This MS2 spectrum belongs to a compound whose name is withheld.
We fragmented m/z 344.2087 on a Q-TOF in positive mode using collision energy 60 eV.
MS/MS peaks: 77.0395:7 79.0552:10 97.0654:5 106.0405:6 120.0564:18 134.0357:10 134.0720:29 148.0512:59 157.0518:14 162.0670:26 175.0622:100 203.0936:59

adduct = [M+H]+
fragments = 203.0936 C10H11N4O+; 175.0622 C8H7N4O+; 162.0670 C8H8N3O+; 157.0518 C8H5N4+; 148.0512 C7H6N3O+; 134.0720 C7H8N3+; 120.0564 C6H6N3+; 79.0552 C6H7+
formula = C18H25N5O2
groups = amide, pyrazole
smiles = CCn1cc(-c2nn(C)cc2C(=O)NC2CCOC3(CCC3)C2)cn1
